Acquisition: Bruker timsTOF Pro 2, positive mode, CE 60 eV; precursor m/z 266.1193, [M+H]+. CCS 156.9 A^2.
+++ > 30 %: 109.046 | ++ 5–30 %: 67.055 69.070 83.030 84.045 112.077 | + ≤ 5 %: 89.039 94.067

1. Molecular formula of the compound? C14H16FNO3
2. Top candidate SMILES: O=C(Cc1ccccc1F)NC1CCC(C(=O)O)C1
